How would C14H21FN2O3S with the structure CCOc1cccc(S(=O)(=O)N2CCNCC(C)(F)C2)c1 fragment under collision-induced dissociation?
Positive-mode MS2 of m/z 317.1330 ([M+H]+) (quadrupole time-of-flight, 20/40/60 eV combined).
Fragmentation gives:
High | 297.127
Mid | 317.133, 228.069, 121.065, 112.100, 111.092, 97.076, 91.055, 77.039
Low | 185.027, 94.066, 84.082, 82.066, 70.066
